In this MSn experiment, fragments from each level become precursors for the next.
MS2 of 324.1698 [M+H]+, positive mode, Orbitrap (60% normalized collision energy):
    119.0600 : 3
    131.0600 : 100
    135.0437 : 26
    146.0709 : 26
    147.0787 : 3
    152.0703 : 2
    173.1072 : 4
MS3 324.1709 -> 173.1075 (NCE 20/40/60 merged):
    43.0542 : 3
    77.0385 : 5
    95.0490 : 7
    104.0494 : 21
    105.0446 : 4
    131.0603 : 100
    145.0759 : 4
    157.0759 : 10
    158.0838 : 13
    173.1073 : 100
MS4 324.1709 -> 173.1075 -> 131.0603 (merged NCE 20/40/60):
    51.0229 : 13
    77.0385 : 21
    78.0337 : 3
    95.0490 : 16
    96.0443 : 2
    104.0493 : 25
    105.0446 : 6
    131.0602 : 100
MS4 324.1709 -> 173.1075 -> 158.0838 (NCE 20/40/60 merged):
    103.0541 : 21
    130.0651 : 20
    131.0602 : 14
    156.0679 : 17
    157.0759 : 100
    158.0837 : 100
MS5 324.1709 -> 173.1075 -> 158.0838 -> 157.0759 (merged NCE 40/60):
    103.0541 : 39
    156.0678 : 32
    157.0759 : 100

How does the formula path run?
C19H22N3O2+ -(C8H9NO2)-> C11H13N2+ -(C3H6)-> C8H7N2+
C19H22N3O2+ -(C8H9NO2)-> C11H13N2+ -(CH3)-> C10H10N2+ -(H)-> C10H9N2+
1. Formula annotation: C19H21N3O2
2. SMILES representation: c1cccc(C(=O)NCc2ccc3c(c2)ncn3C(C)C)c1OC
3. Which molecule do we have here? 2-METHOXY-N-{[1-(PROPAN-2-YL)-1H-1,3-BENZODIAZOL-5-YL]METHYL}BENZAMIDE
